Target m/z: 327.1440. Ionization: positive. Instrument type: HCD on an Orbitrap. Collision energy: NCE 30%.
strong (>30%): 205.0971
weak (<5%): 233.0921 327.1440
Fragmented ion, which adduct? [M+H]+. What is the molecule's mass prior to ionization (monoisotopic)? 326.1379. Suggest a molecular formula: C17H18N4O3. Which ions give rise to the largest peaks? 233.0921 C12H13N2O3+; 205.0971 C11H13N2O2+. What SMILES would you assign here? COc1ccccc1N1CCN(CC(=O)Nc2cccnc2)C1=O.
